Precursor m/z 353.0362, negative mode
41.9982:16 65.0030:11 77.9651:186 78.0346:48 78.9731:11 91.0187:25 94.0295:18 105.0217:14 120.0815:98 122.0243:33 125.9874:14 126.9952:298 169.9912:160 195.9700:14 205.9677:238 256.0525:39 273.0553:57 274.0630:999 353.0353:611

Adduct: [M-H]-
Candidate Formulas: C15H15ClN2O4S (-1.8 ppm), C16H7F5N2O2 (+2.0 ppm), C15H21Cl2FS2 (-3.1 ppm), C15H12ClFN2O5 (+4.5 ppm); 77 CHNOPSFCl formulas within 5 ppm
Formula: C15H15ClN2O4S
Fragments: 274.0630 C15H13ClNO2-, 205.9677 C6H5ClNO3S-, 169.9912 C6H4NO3S-, 126.9952 C6H4ClO-, 77.9651 NO2S-
Class: Benzenoids > Benzene and substituted derivatives > Anilides
Smiles: Cc1cccc(C)c1NC(=O)c1cc(S(N)(=O)=O)c(Cl)cc1O
Name: Xipamide
Instrument: Orbitrap ID-X, MSn scans merged into one pseudo-MS2
Collision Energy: merged NCE 20/40/45/60
